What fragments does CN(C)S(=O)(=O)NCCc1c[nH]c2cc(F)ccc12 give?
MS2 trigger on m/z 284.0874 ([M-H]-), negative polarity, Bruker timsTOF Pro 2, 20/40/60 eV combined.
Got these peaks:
mz,intensity,formula
123.0237,100,C10H3-
78.9743,64,HNO2S-
91.9820,50,CH2NO2S-
175.0678,32,C10H8FN2-
64.9714,19,HO2S-
239.0299,14,C10H8FN2O2S-
79.9821,13,H2NO2S-
63.9636,10,O2S-
